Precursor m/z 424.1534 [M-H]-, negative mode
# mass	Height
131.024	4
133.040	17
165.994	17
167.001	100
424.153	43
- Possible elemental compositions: C22H24ClN5O2 (-2.8 ppm), C14H26Cl2FN9O (-3.4 ppm), C16H29Cl2F4N3O (-4.0 ppm); 84 CHNOPSFCl formulas within 5 ppm
- What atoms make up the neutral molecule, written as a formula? C22H24ClN5O2
- Chemical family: Organoheterocyclic compounds > Benzimidazoles
- Structure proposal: O=c1[nH]c2ccccc2n1CCCN1CCC(n2c(=O)[nH]c3cc(Cl)ccc32)CC1
- Substance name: domperidone
- Instrument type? Orbitrap ID-X
- Energy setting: NCE 20/60 merged
